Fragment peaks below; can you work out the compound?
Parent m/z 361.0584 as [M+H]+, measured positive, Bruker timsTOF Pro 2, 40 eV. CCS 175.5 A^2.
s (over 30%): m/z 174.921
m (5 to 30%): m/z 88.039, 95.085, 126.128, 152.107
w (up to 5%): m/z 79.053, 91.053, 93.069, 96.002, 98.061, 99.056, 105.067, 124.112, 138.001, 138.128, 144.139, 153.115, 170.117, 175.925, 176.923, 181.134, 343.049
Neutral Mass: 360.0507
Precursor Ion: C14H22BrN2O2S+
Fragments: 174.921 C5H4BrS+, 152.107 C9H14NO+, 138.001 C6H4NOS+, 126.128 C8H16N+, 99.056 C4H7N2O+, 95.085 C7H11+
Formula: C14H21BrN2O2S
Rdbe: 5
Groups: alcohol, urea, thiophene, aryl bromide
Smiles: CN(CC1CCCCC1O)C(=O)NCc1ccc(Br)s1
